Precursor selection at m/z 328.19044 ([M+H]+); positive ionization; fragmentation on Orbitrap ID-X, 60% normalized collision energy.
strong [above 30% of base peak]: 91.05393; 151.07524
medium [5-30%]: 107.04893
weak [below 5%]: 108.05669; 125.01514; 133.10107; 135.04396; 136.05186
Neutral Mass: 327.1834
Formula: C20H25NO3
Smiles: COc1ccc(CC(=O)NCCCCc2ccccc2)cc1OC
